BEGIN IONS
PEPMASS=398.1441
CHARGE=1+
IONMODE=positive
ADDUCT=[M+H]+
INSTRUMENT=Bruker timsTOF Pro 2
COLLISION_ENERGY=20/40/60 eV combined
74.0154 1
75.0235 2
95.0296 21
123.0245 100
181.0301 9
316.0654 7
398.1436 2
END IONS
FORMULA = C19H24FNO5S
SMILES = O=C(OCC(=O)N(C1CCCCC1)C1CCS(=O)(=O)C1)c1ccc(F)cc1
